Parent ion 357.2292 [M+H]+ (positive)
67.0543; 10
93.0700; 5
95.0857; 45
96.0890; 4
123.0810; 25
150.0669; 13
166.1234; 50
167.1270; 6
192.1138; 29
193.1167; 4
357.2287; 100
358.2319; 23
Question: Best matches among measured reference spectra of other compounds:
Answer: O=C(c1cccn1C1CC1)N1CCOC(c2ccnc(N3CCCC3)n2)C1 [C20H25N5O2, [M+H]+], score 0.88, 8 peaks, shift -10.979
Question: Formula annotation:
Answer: C20H28N4O2
Question: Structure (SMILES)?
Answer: C1CCCN1c1nccc(C2CN(C(=O)C3=CCCCCC3)CCO2)n1
Question: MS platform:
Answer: Bruker timsTOF Pro 2
Question: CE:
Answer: 20/40/60 eV combined
Question: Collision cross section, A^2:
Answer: 192.7
